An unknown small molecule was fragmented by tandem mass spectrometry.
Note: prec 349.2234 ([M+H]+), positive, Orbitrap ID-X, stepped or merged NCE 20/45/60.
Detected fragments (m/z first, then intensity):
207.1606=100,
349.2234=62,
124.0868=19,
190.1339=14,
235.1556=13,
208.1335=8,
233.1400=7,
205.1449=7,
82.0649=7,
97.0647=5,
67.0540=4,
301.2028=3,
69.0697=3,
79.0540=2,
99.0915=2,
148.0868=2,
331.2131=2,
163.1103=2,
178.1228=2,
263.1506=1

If [M+H]+ is correct, the neutral compound is 349.2234 - 1.0073 = 348.2161 Da.
We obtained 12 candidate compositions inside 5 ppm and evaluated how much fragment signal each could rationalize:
C18H28N4O3 0.0 ppm, 100%
C11H28N10OS -2.0 ppm, 77%
C12H29N8O2P +2.9 ppm, 77%
C11H25FN10O2 +4.4 ppm, 87%
Note: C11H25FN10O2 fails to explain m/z 301.2028, but C18H28N4O3 accounts for it as C17H25N4O+.
On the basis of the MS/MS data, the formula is C18H28N4O3 (0.0 ppm; 7 rings and double bonds).
Here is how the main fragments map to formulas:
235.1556 C12H19N4O+, loss of C6H10O2
233.1400 C12H17N4O+, loss of C6H12O2
208.1335 C12H18NO2+, loss of C6H11N3O
207.1606 C11H19N4+, loss of C7H10O3
205.1449 C11H17N4+, loss of C7H12O3
190.1339 C11H16N3+, loss of C7H13NO3
124.0868 C6H10N3+, loss of C12H19NO3
Annotated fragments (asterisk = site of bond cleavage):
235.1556 *C(=O)N1CCC(c2nnc3n2CCCC3)CC1
233.1400 *C(=O)N1CCC(c2nnc3n2CCCC3)CC1
208.1335 *C1CCN(C(=O)C(*)C2CCOCC2)CC1
207.1606 *N1CCC(c2nnc3n2CCCC3)CC1
The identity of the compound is O=C(C(O)C1CCOCC1)N1CCC(c2nnc3n2CCCC3)CC1, formula C18H28N4O3.
